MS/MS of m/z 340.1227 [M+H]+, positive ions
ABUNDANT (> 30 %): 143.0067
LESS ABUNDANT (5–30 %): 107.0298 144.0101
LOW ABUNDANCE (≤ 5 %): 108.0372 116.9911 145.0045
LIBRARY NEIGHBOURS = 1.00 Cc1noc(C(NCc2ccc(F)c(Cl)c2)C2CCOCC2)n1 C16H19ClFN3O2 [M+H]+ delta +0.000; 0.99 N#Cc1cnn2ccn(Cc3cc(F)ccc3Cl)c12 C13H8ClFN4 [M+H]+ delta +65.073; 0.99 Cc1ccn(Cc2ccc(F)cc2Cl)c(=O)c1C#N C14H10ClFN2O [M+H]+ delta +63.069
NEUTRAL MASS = 339.1150
FORMULA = C16H19ClFN3O2
FRAGMENTS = 143.0067 C7H5ClF+, 108.0372 C7H5F+, 107.0298 C7H4F+
GROUPS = secondary amine; benzene ring; aryl fluoride; aryl chloride
SMILES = c1cc(CNC(c2nc(C)no2)C2CCOCC2)cc(F)c1Cl
INSTRUMENT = Bruker timsTOF Pro 2
COLLISION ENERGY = 60 eV
CCS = 176.7
